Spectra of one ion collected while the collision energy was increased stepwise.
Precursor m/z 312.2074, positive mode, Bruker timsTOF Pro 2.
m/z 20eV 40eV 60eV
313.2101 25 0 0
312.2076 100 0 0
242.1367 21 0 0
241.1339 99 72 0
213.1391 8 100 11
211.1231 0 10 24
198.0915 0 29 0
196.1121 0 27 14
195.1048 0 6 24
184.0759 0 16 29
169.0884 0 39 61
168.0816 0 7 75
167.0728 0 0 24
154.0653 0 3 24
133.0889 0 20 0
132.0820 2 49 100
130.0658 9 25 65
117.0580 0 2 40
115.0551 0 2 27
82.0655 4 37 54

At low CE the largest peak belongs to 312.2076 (C19H26N3O+); by high CE, 132.0820 (C9H10N+) is largest.
Precursor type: [M+H]+. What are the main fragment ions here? 241.1339 C15H17N2O+; 213.1391 C14H17N2+; 211.1231 C14H15N2+; 198.0915 C13H12NO+; 196.1121 C14H14N+; 195.1048 C14H13N+; 184.0759 C12H10NO+; 169.0884 C12H11N+. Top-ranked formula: C19H25N3O. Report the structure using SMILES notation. O=C(N1CCc2c(CN3CCCC3)cccc21)C12CC1CCN2. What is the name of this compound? 1-[(1S,5R)-2-azabicyclo[3.1.0]hexane-1-carbonyl]-4-[(pyrrolidin-1-yl)methyl]-2,3-dihydro-1H-indole.
